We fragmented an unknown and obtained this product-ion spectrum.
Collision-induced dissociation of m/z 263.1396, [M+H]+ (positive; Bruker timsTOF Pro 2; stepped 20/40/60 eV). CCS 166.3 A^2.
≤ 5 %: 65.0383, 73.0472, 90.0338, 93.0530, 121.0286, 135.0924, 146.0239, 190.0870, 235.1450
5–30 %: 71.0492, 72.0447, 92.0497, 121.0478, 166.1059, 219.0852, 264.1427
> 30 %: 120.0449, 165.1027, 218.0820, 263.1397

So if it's [M+H]+, the molecule itself is 263.1396 - 1.0073 = 262.1323 Da.
Neutral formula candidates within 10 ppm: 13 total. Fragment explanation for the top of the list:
C7H18N8OS -0.4 ppm, 41%
C11H19FN2O4 -2.1 ppm, 33%
C14H18N2O3 +2.2 ppm, 86%
C8H19N6O2P +6.2 ppm, 40%
C7H15FN8O2 +8.1 ppm, 42%
C14H18N2O3 accounts for the largest share of fragment intensity and is selected (+2.2 ppm, RDBE 7).
Can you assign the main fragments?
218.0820 C12H12NO3+, loss of dimethylamine or ethylamine (C2H7N)
165.1027 C9H13N2O+, loss of C5H6O2
120.0449 C7H6NO+, loss of C7H13NO2
92.0497 C6H6N+, loss of C8H13NO3
72.0447 C3H6NO+, loss of C11H13NO2
71.0492 C4H7O+, loss of C10H12N2O2
65.0383 C5H5+, loss of C9H14N2O3
Observed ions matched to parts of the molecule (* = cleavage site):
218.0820 *C(=O)c1ccc(NC(=O)C2CCCO2)cc1
165.1027 *Nc1ccc(C(=O)N(C)C)cc1
92.0497 *Nc1ccc(*)cc1
72.0447 *C(=O)N(C)C
Pretty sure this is N-[4-(dimethylcarbamoyl)phenyl]oxolane-2-carboxamide, C14H18N2O3, SMILES CN(C)C(=O)c1ccc(NC(=O)C2CCCO2)cc1.
